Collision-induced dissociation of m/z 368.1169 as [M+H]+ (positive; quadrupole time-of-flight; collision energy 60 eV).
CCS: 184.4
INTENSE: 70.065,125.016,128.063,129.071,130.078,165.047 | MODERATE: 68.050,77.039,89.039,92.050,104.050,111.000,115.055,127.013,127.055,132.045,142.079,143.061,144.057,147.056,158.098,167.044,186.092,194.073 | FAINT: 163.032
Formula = C20H18ClN3O2
Fragments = 165.047 C10H10Cl+; 147.056 C8H7N2O+; 130.078 C10H10+; 129.071 C10H9+; 128.063 C10H8+; 127.055 C10H7+; 125.016 C7H6Cl+; 70.065 C4H8N+
Smiles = O=C(Cn1ncc(=O)c2ccccc21)N1CCCC1c1cccc(Cl)c1
